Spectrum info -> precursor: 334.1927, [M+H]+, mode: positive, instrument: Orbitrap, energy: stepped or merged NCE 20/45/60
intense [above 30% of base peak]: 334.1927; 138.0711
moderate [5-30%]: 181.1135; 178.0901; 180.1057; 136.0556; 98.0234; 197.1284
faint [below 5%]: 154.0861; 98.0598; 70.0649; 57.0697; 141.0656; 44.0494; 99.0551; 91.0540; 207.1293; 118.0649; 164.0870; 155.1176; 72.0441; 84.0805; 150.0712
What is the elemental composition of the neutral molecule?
C18H24FN3O2
Which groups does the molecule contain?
imide; tertiary amine; aniline nitrogen; benzene ring; piperazine; aryl fluoride
Molecular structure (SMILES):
CC(C)CN1C(=O)CC(N2CCN(c3ccc(F)cc3)CC2)C1=O
